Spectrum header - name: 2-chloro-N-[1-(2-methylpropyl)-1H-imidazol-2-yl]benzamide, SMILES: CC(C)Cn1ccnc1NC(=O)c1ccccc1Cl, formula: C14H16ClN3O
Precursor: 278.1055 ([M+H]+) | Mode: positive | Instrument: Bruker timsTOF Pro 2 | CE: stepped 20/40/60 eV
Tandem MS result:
| m/z (Th) | rel_int | Annotation |
| :-: | :-: | :-: |
| 75.0233 | 16 | C6H3+ |
| 111.0000 | 69 | C6H4Cl+ |
| 138.9950 | 96 | C7H4ClO+ |
| 204.0329 | 23 | C10H7ClN3+ |
| 222.0434 | 24 | C10H9ClN3O+ |
| 278.1061 | 100 | C14H17ClN3O+ |
CCS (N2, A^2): 158.0
